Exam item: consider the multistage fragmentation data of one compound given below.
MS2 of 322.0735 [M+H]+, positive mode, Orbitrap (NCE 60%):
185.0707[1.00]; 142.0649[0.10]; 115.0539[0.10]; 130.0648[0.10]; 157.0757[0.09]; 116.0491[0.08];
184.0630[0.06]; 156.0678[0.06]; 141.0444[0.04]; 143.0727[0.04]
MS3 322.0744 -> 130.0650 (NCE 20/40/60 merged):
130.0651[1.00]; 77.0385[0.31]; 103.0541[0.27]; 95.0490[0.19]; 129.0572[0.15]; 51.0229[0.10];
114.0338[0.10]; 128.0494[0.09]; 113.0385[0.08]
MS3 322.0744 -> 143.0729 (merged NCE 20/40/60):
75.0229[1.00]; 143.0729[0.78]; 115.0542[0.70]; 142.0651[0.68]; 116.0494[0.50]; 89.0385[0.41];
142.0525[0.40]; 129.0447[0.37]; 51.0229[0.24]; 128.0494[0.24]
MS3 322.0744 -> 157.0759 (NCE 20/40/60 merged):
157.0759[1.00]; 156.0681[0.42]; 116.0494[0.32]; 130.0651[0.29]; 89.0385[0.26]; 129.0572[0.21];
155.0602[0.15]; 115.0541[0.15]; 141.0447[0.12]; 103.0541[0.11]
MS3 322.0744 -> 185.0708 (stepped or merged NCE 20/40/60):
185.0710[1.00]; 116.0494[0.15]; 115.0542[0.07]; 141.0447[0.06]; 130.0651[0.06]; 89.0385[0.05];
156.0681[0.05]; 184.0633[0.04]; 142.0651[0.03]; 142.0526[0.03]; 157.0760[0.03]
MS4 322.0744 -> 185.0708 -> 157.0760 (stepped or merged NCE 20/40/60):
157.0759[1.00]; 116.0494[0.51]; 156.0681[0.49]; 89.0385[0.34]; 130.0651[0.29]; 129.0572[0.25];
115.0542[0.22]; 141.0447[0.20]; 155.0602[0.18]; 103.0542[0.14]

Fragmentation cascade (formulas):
C18H13ClN3O+ -(C9H5ClN2O)-> C9H8N+
C18H13ClN3O+ -(C8H4ClN2O)-> C10H9N+
1. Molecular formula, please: C18H12ClN3O
2. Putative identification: 4-[5-(3-chlorophenyl)-1,3,4-oxadiazol-2-yl]-2-methylquinoline
3. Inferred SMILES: Cc1cc(-c2nnc(-c3cccc(Cl)c3)o2)c2ccccc2n1
